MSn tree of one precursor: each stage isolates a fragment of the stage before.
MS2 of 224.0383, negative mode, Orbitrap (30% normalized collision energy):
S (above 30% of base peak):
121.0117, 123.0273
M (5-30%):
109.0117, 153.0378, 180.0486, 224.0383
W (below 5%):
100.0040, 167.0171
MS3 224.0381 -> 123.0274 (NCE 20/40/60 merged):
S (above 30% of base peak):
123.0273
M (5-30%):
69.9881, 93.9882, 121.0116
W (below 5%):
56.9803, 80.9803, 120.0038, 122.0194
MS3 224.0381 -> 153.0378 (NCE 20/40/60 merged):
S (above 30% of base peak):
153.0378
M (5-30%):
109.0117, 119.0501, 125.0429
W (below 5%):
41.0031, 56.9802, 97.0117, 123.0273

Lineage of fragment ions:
C10H10NO3S- -(C3H3NO3)-> C7H7S-
C10H10NO3S- -(C2HNO2)-> C8H9OS-
Question: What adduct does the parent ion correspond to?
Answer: [M-H]-
Question: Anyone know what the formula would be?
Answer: C10H11NO3S
Question: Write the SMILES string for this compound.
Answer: O=C(O)CNC(=O)c1cc2c(s1)CCC2
